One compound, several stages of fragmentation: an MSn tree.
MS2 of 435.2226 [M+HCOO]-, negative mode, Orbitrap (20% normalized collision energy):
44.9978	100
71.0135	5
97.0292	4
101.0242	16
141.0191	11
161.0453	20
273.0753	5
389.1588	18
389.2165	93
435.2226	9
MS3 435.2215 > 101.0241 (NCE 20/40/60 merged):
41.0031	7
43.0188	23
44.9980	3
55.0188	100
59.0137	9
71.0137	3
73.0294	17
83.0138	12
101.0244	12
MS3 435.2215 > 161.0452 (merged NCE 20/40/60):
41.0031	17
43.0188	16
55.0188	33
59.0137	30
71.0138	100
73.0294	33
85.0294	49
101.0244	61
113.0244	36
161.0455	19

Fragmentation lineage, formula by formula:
C20H35O10- -(C16H30O7)-> C4H5O3-
C20H35O10- -(C14H26O5)-> C6H9O5-
Give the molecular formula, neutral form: C19H34O8. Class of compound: Terpene glycosides. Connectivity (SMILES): CC(O)C=CC1C(C)C(OC2OC(CO)C(O)C(O)C2O)C(O)CC1(C)C.
